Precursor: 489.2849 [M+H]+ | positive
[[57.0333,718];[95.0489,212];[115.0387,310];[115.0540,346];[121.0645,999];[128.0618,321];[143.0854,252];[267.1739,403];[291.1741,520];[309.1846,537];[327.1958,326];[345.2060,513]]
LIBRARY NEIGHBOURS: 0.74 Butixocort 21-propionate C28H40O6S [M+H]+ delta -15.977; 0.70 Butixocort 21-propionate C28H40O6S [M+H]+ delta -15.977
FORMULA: C28H40O7
FRAGMENTS: 345.2060 C21H29O4+; 327.1958 C21H27O3+; 309.1846 C21H25O2+; 267.1739 C19H23O+; 128.0618 C10H8+; 121.0645 C8H9O+; 115.0540 C9H7+; 57.0333 C3H5O+
CLASS: Lipids and lipid-like molecules > Steroids and steroid derivatives > Pregnane steroids
GROUPS: ester, ketone, alcohol, steroid-type tetracycle
NAME: Hydrocortisone buteprate
SMILES: C(=O)(CCC)OC1(C(=O)COC(=O)CC)CCC2C3CCC4=CC(=O)CCC4(C)C3C(O)CC21C
INSTRUMENT: Orbitrap ID-X, MSn scans merged into one pseudo-MS2
COLLISION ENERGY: NCE 20/30/40/60 merged
